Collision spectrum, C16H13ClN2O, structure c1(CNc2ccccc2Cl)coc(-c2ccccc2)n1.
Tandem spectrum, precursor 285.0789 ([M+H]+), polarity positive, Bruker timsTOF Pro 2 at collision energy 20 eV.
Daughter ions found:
285.079 19
250.110 4
249.101 3
164.027 13
158.061 100
130.066 32
105.034 29
103.055 32
Ion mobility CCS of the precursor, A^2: 161.6
